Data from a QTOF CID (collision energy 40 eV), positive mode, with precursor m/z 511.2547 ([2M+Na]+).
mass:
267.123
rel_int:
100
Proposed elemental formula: C13H16N4O.
